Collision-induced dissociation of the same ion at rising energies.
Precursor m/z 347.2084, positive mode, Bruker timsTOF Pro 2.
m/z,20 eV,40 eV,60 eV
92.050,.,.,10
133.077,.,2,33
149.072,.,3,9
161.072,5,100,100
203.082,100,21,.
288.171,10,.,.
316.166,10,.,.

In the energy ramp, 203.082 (C11H11N2O2+) starts as the base peak and 161.072 (C9H9N2O+) ends as it.
Precursor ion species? [M+H]+. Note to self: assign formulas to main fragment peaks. 316.166 C17H22N3O3+; 203.082 C11H11N2O2+; 161.072 C9H9N2O+; 133.077 C8H9N2+. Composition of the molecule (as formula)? C18H26N4O3. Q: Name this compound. N,4-dimethyl-2-[3-(3-methyl-2-oxo-2,3-dihydro-1H-1,3-benzodiazol-1-yl)propanamido]pentanamide. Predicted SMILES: n1(C)c(=O)n(CCC(=O)NC(CC(C)C)C(=O)NC)c2ccccc21.
